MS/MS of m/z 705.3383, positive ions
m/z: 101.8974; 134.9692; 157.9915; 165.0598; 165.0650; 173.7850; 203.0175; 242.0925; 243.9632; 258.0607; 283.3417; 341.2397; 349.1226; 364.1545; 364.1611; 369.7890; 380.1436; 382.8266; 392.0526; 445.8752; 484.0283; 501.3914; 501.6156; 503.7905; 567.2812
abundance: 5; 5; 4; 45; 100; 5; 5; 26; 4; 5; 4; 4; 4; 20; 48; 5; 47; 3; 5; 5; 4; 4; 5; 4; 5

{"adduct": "[2M+Na]+", "neutral_mass": "341.1739", "formula": "C19H23N3O3", "smiles": "COC1CC(C(N)=O)N(Cc2ccccc2OCc2cccnc2)C1", "name": "(2S,4S)-4-methoxy-1-({2-[(pyridin-3-yl)methoxy]phenyl}methyl)pyrrolidine-2-carboxamide", "instrument": "Bruker timsTOF Pro 2", "collision_energy": "60 eV", "ccs": "240.2"}
